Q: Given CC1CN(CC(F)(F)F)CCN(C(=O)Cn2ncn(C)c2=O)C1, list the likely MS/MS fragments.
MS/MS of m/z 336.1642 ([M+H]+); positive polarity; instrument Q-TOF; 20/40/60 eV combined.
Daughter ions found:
112.051 64
126.053 4
140.046 6
140.069 3
142.062 4
152.069 2
155.080 2
194.103 3
195.111 4
197.127 13
211.119 4
336.165 100
